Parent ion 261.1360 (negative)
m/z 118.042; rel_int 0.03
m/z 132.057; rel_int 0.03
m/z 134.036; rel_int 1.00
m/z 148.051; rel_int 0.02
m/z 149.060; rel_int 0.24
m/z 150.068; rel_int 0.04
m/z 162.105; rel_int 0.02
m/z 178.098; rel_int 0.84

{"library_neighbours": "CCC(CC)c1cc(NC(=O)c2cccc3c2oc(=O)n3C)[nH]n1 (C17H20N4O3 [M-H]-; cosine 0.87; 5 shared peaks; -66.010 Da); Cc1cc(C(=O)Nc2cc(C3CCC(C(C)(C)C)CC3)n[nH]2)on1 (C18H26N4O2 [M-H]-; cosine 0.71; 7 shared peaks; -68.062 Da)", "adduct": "[M-H]-", "formula": "C13H18N4O2", "fragments": "178.098 C9H12N3O-; 150.068 C7H8N3O-", "smiles": "CCC(CC)c1cc(NC(=O)c2cc(C)no2)[nH]n1", "instrument": "Bruker timsTOF Pro 2", "collision_energy": "40 eV", "ccs": "168.7"}
